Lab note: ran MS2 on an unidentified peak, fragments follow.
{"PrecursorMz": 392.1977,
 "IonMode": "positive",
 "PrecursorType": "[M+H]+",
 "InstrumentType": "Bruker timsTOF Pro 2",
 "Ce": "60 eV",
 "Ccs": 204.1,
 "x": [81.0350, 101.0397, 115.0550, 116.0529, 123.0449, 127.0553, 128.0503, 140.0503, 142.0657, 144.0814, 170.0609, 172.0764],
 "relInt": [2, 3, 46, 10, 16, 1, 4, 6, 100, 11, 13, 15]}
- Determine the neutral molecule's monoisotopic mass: 391.1896
- Determine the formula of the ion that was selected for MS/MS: C23H26N3O3+
- Product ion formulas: 172.0764 C11H10NO+; 142.0657 C10H8N+; 123.0449 C7H7O2+
- m/z 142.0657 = C10H8N+
- Neutral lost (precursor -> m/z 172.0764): C12H16N2O2
- Elemental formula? C23H25N3O3
- RDBE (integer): 13
- Groups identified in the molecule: amide; benzene ring; pyridine; piperidine; furan
- Resolved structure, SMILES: Cc1cc(C(=O)NC2CCN(C(=O)c3cc4ccccc4nc3C)CC2)c(C)o1
